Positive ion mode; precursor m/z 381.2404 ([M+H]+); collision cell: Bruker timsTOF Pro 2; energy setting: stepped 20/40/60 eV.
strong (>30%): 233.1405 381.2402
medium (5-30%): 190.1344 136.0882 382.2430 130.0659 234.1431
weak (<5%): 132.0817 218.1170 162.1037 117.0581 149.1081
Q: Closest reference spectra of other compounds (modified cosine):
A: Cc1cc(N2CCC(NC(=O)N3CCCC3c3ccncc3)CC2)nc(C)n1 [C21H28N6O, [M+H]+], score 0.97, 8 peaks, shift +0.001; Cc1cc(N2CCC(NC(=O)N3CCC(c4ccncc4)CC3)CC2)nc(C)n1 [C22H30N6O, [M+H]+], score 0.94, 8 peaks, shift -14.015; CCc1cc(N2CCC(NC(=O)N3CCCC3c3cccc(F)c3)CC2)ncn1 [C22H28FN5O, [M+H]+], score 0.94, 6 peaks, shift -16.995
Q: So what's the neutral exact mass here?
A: 380.2325
Q: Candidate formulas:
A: C21H28N6O (+1.7 ppm), C20H33ClN4O (-3.1 ppm), C19H38Cl2N2O (-7.9 ppm); 38 CHNOPSFCl formulas within 10 ppm
Q: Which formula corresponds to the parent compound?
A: C21H28N6O
Q: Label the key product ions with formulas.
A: 233.1405 C12H17N4O+, 190.1344 C11H16N3+, 136.0882 C7H10N3+, 132.0817 C9H10N+, 130.0659 C9H8N+
Q: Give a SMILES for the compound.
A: CCc1cc(N2CCC(NC(=O)N3CCCC3c3ccncc3)CC2)ncn1
